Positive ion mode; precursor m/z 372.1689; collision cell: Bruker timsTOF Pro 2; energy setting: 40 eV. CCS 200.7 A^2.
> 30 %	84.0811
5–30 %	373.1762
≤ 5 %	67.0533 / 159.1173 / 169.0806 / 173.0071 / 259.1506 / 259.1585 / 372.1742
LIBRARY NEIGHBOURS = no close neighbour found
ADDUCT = [M+Na]+
NEUTRAL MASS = 349.1790
FORMULA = C21H23N3O2
FRAGMENTS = 84.0811 C5H10N+; 67.0533 C5H7+
DIAGNOSTIC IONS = 84.0811 = tetrahydropyridinium (piperidine type)
NAME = 2-methyl-1-{2-[5-(naphthalen-2-yl)-1,3,4-oxadiazol-2-yl]piperidin-1-yl}propan-1-one
SMILES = CC(C)C(=O)N1CCCCC1c1nnc(-c2ccc3ccccc3c2)o1
